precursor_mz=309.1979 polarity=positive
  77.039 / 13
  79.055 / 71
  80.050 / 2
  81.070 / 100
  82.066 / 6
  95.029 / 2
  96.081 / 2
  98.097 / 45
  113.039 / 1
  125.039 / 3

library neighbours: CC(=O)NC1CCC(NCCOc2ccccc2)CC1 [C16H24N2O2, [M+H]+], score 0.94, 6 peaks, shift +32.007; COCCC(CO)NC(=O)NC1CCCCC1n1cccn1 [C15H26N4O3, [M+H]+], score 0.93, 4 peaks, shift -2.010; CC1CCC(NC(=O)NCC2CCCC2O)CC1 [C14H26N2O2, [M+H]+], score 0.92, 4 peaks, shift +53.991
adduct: [M+H]+
formula: C17H25FN2O2
smiles: CC(=O)NC1CCC(NCC(C)Oc2cccc(F)c2)CC1
instrument: Bruker timsTOF Pro 2
collision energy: 60 eV
ccs: 176.6
